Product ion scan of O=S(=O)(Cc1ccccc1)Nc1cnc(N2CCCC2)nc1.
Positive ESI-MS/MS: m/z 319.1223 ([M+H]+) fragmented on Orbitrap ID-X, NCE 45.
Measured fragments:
255.1608	32
211.0649	46	C8H11N4OS+
164.1054	999	C8H12N4+
137.0945	104	C7H11N3+
136.0741	116	C6H8N4+
109.0631	52	C5H7N3+
91.0538	55	C7H7+
